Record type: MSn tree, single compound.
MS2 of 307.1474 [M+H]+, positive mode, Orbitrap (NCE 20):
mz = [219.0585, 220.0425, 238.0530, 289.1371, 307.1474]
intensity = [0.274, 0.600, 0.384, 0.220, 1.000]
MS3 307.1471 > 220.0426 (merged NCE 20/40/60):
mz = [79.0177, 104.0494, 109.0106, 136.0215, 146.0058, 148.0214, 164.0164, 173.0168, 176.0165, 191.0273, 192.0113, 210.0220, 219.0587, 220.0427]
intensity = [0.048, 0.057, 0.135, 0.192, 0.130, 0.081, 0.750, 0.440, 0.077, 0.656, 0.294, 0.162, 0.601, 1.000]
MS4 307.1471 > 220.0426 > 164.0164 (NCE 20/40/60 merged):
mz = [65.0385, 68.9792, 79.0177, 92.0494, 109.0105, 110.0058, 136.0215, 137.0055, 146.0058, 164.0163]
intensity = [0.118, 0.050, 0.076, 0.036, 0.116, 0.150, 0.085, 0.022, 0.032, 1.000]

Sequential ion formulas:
C16H23N2O2S+ -(C5H13N)-> C11H10NO2S+ -(C3H4O)-> C8H6NOS+
Composition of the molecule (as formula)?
C16H22N2O2S
Suggested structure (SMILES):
CCn1ccc2sc(C)c(C(=O)NCCC(C)C)c2c1=O
